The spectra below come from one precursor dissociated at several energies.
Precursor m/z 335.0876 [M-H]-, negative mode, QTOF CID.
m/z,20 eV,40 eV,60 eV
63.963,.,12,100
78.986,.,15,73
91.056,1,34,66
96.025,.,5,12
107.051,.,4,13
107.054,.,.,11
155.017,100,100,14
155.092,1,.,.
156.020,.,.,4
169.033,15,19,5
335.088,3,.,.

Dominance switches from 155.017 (C7H7O2S-) to 63.963 (O2S-) across the collision energy range.
1. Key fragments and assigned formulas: 169.033 C8H9O2S-, 155.017 C7H7O2S-, 96.025 C5H3FN-, 91.056 C7H7-, 78.986 CH3O2S-, 63.963 O2S-
2. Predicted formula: C16H17FN2O3S
3. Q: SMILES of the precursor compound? Cc1ccc(S(=O)(=O)CC(C)NC(=O)c2ccncc2F)cc1
